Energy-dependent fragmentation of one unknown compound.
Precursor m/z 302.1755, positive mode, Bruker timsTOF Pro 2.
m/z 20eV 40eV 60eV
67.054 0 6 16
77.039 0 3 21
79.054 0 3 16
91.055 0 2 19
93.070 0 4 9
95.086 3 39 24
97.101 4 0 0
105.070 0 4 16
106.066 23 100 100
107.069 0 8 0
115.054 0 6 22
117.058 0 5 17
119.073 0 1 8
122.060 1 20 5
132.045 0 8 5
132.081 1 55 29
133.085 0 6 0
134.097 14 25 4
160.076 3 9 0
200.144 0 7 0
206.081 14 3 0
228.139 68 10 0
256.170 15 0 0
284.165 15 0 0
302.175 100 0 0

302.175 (C18H24NO3+) dominates at low energy and 106.066 (C7H8N+) at high energy.
ADDUCT: [M+H]+
FRAGMENTS: 284.165 C18H22NO2+; 256.170 C17H22NO+; 228.139 C15H18NO+; 206.081 C11H12NO3+; 134.097 C9H12N+; 132.081 C9H10N+; 122.060 C7H8NO+; 117.058 C8H7N+
FORMULA: C18H23NO3
SMILES: CC(Cc1ccc(NC(=O)C2CCC=CCC2)cc1)C(=O)O
